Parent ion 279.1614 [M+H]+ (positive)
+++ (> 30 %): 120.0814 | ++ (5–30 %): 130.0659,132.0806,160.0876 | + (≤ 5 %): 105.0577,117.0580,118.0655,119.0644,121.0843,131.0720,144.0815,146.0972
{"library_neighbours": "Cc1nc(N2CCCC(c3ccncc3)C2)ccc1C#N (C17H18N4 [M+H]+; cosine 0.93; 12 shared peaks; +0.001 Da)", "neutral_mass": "278.1531", "formula": "C17H18N4", "fragments": "160.0876 C9H10N3+; 130.0659 C9H8N+; 120.0814 C8H10N+", "groups": "nitrile, pyridine, piperidine", "smiles": "Cc1ccc(C#N)c(N2CCCC(c3ccncc3)C2)n1", "instrument": "Bruker timsTOF Pro 2", "collision_energy": "40 eV", "ccs": "168.3"}
